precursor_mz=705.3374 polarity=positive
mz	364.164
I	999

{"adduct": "[2M+Na]+", "formula": "C19H23N3O3", "smiles": "CC(C)C(NC(=O)c1nccc2ccccc12)C(=O)N1CCOCC1", "instrument": "Bruker timsTOF Pro 2", "collision_energy": "40 eV", "ccs": "259.5"}
